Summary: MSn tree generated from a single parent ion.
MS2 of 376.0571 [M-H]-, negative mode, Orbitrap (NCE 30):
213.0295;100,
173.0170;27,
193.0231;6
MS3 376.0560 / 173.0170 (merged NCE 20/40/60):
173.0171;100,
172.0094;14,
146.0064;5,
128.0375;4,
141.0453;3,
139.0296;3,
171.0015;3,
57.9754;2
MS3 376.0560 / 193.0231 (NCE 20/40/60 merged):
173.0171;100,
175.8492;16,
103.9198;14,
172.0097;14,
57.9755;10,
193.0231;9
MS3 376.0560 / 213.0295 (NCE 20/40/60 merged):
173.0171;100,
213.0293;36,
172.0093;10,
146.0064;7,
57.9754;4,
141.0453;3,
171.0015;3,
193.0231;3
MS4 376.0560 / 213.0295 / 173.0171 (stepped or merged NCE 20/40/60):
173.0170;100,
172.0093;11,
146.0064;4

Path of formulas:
C17H12F2N3O3S-, minus C8H6FNO3 gives C9H6FN2S-
C17H12F2N3O3S-, minus C8H5NO3 gives C9H7F2N2S-, minus F2H2 gives C9H5N2S-
Question: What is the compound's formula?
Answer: C17H13F2N3O3S
Question: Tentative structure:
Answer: Cc1cc(C(F)F)nc2sc(C(=O)Nc3ccc4c(c3)OCO4)c(N)c12
Question: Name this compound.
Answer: 3-amino-N-(1,3-benzodioxol-5-yl)-6-(difluoromethyl)-4-methylthieno[2,3-b]pyridine-2-carboxamide
